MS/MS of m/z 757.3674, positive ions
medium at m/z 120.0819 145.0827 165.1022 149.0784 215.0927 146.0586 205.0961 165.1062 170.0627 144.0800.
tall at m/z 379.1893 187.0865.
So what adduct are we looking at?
[2M+H]+
Molecule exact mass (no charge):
378.1804
Chemical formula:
C20H22N6O2
Groups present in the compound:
amide; aniline nitrogen; benzene ring
Molecule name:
1-[4-(1-{[3-(dimethylamino)phenyl]formamido}ethyl)phenyl]-1H-1,2,3-triazole-4-carboxamide
Top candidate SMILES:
O=C(NC(C)c1ccc(-n2cc(C(N)=O)nn2)cc1)c1cccc(N(C)C)c1
Which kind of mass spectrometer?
Bruker timsTOF Pro 2
CE:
20/40/60 eV combined
CCS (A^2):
268.2
